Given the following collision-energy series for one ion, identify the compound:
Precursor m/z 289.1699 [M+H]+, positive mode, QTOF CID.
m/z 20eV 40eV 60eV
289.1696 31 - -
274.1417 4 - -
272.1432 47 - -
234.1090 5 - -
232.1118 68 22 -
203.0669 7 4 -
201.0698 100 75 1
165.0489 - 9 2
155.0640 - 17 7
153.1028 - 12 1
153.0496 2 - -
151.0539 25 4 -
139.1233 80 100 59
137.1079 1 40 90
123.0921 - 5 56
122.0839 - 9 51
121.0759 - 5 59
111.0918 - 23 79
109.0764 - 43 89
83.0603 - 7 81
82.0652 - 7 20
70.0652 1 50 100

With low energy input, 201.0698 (C8H13N2O2S+) is the prominent product ion; with high energy input, 70.0652 (C4H8N+) is.
Fragments	272.1432 C12H22N3O2S+, 232.1118 C9H18N3O2S+, 201.0698 C8H13N2O2S+, 155.0640 C7H11N2S+, 139.1233 C8H15N2+, 137.1079 C8H13N2+, 123.0921 C7H11N2+, 122.0839 C7H10N2+
Formula	C12H24N4O2S
Smiles	c1(CC)c(S(=O)(=O)N(C)C(C)CN)c(CC)nn1C
